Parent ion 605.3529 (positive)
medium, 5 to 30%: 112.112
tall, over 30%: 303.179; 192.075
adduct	[2M+H]+
formula	C14H21F3N4
precursor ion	C28H43F6N8+
fragments	303.179 C14H22F3N4+, 192.075 C7H9F3N3+, 112.112 C7H14N+
smiles	FC(F)(F)C1CCCn2c(CNC3CCCCC3)nnc21
instrument	Bruker timsTOF Pro 2
collision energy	40 eV
ccs	238.7
